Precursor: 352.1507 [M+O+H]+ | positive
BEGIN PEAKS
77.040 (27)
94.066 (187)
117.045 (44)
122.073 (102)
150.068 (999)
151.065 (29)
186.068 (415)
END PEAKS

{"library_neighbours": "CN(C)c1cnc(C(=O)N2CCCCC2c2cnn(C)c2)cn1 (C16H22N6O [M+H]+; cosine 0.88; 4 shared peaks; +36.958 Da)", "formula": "C17H17N7O", "diagnostic_ions": "77.040 = phenyl", "rdbe": "13", "smiles": "N1(C(=O)c2nn(-c3ccccc3)nc2C)CCc2nnc(N)cc2C1", "name": "6-(5-methyl-2-phenyl-2H-1,2,3-triazole-4-carbonyl)-5H,6H,7H,8H-pyrido[4,3-c]pyridazin-3-amine", "instrument": "Bruker timsTOF Pro 2", "collision_energy": "40 eV", "ccs": "191.2"}
